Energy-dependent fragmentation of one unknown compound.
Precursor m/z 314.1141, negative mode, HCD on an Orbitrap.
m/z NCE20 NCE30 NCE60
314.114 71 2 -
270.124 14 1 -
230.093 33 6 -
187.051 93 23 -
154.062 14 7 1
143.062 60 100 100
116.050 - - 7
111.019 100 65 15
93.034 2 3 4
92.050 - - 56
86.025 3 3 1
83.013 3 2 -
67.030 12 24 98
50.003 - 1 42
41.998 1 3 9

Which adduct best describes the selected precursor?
[M-H]-
Label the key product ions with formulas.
270.124 C15H16N3O2-, 230.093 C12H12N3O2-, 154.062 C6H8N3O2-, 143.062 C9H7N2-, 67.030 C3H3N2-, 50.003 C3N-
What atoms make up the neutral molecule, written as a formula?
C16H17N3O4
Report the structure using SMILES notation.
O=C(O)CC1CN(C(=O)c2cncn2-c2ccccc2)CCO1
